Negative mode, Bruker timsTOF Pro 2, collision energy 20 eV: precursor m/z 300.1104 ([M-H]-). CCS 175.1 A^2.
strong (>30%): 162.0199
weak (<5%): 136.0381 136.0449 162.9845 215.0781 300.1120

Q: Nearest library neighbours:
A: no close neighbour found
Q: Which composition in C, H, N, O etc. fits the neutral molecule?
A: C14H15N5O3
Q: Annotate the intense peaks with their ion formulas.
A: 162.0199 C8H4NO3-
Q: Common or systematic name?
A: N-[4-(dimethylamino)pyrimidin-5-yl]-2-(4-nitrophenyl)acetamide
Q: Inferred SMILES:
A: CN(C)c1ncncc1NC(=O)Cc1ccc([N+](=O)[O-])cc1
